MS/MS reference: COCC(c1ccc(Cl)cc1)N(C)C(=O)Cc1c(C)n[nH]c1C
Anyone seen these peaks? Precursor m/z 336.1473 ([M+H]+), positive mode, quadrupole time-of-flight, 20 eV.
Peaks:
| m/z | rel. int. | ion |
|---|---|---|
| 336.1477 | 77 | C17H23ClN3O2+ |
| 304.1215 | 7 | C16H19ClN3O+ |
| 200.0841 | 3 | C10H15ClNO+ |
| 169.0417 | 78 | C9H10ClO+ |
| 168.1133 | 100 | C8H14N3O+ |
| 168.0581 | 3 | C9H11ClN+ |
| 139.0313 | 3 | C8H8Cl+ |
| 137.0713 | 22 | C7H9N2O+ |
| 137.0158 | 2 | C8H6Cl+ |
| 109.0764 | 15 | C6H9N2+ |
| 105.0703 | 3 | C8H9+ |
